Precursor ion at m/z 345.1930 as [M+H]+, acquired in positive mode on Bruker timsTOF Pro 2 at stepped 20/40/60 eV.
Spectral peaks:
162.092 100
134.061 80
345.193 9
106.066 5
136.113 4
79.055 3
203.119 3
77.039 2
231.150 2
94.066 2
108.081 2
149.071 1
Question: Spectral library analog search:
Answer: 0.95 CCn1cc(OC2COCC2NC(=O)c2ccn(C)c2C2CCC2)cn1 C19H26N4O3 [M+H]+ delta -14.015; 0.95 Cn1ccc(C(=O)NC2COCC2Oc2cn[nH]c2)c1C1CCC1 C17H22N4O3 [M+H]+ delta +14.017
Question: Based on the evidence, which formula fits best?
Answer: C18H24N4O3
Question: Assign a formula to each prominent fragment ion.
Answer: 162.092 C10H12NO+; 136.113 C9H14N+; 134.061 C8H8NO+; 106.066 C7H8N+
Question: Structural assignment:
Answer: Cn1cc(OC2COCC2NC(=O)c2ccn(C)c2C2CCC2)cn1
Question: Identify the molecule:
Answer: 2-cyclobutyl-1-methyl-N-[(3S,4S)-4-[(1-methyl-1H-pyrazol-4-yl)oxy]oxolan-3-yl]-1H-pyrrole-3-carboxamide
